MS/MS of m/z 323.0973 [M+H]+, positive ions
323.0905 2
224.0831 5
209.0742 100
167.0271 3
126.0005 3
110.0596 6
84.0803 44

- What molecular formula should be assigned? C14H15FN4O2S
- Determine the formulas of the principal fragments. 224.0831 C10H11FN3O2+; 209.0742 C10H13N2OS+; 110.0596 C6H8NO+; 84.0803 C5H10N+
- Predicted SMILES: O=C(Nc1cccs1)N1CCCC(Oc2ncc(F)cn2)C1
- Which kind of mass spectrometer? Orbitrap ID-X
- Collision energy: NCE 20%
